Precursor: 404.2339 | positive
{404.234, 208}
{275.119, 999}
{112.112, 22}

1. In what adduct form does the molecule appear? [M+H]+
2. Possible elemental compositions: C25H29N3O2 (+1.6 ppm), C16H35ClFN3O5 (+4.2 ppm), C20H29F4N3O (+4.8 ppm); 31 CHNOPSFCl formulas within 5 ppm
3. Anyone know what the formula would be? C25H29N3O2
4. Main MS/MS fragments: 275.119 C18H15N2O+
5. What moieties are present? amide; alcohol; benzene ring; piperidine; pyrazole
6. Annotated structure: OCC1(C)CCCN(C(=O)c2cn(Cc3ccccc3)nc2-c2ccc(C)cc2)C1
7. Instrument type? Orbitrap ID-X
8. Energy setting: NCE 20%
